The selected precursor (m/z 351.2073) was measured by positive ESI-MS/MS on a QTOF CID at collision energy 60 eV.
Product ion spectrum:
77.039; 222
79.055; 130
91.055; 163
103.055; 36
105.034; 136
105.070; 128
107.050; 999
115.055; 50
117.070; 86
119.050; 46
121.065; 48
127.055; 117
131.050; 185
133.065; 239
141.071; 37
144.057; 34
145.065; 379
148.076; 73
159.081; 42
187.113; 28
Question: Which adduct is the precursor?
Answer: [M+H]+
Question: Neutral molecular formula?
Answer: C22H26N2O2
Question: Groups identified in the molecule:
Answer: amide; secondary amine; benzene ring
Question: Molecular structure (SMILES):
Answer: c1cccc2c1OC1(CCCC1)CC2NCCNC(=O)c1ccccc1
